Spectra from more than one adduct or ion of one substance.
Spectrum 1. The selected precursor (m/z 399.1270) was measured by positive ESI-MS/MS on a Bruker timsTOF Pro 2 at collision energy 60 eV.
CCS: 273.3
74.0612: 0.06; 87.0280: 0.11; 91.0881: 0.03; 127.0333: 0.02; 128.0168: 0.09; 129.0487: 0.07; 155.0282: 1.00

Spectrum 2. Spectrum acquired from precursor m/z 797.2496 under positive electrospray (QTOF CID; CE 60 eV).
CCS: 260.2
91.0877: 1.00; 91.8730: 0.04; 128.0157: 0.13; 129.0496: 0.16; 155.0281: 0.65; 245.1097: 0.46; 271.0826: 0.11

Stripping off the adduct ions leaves 398.1197 from 399.1270 as [M+H]+, 398.1212 from 797.2496 as [2M+H]+.
FORMULA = C15H22N6O3S2
FRAGMENTS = from the [M+H]+ precursor, 155.0282 C6H7N2OS+; 129.0487 C5H9N2S+; 74.0612 C3H8NO+
SMILES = OC(CNC(=O)Nc1nc(C)c(C)s1)CNC(=O)Nc1nc(C)c(C)s1
